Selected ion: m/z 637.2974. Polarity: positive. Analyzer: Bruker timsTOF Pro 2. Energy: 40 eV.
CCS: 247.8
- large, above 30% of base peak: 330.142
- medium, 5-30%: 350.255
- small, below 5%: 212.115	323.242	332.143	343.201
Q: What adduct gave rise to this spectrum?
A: [2M+Na]+
Q: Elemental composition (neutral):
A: C15H21N3O4
Q: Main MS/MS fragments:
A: 330.142 C15H21N3NaO4+
Q: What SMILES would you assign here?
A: CNC(=O)C1(COC)CCCN1C(=O)c1ccc(OC)nc1
